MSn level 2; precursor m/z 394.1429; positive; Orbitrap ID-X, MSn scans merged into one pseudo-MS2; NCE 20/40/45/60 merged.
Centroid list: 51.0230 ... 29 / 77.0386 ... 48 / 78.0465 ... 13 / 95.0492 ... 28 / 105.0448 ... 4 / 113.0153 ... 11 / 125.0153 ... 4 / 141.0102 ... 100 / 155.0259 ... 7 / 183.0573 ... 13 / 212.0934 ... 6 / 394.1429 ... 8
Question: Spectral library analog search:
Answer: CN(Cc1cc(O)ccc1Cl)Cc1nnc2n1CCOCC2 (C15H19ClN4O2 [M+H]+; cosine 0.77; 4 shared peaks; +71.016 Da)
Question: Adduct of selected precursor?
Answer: [M+H]+
Question: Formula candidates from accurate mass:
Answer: C21H20ClN5O (0.0 ppm), C13H21ClF5N5O (+0.4 ppm), C20H20N5O2P (+0.4 ppm); 66 CHNOPSFCl formulas within 5 ppm
Question: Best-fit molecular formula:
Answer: C21H20ClN5O
Question: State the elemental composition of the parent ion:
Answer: C21H21ClN5O+
Question: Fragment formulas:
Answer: 212.0934 C11H10N5+, 183.0573 C10H12ClO+, 155.0259 C8H8ClO+, 141.0102 C7H6ClO+, 125.0153 C7H6Cl+, 113.0153 C6H6Cl+, 78.0465 C6H6+, 77.0386 C6H5+
Question: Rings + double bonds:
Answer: 14
Question: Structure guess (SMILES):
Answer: CC(C)Oc1cc(Cl)ccc1CNc1cc(-c2ccccc2)nc2ncnn12
